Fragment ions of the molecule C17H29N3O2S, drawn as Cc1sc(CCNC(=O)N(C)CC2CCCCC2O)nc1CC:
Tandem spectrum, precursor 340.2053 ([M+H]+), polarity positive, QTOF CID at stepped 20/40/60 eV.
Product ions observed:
(95.0862,3), (126.1285,4), (139.0459,6), (141.0615,14), (144.1392,29), (154.0693,34), (197.0754,100), (340.2065,15)
